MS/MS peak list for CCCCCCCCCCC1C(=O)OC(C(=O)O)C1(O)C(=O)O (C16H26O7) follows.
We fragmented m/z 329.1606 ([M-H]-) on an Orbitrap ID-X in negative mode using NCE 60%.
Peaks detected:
Large, above 30% of base peak:
125.9956 69.0343 57.0342 41.0030
Medium, 5-30%:
195.1749 193.1590 183.1750 181.1595 98.0006 82.0057 75.0084 72.9928
